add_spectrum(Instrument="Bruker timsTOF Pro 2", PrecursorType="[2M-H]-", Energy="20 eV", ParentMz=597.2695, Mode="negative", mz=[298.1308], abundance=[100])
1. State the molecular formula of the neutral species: C15H17N5O2
2. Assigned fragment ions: 298.1308 C15H16N5O2-
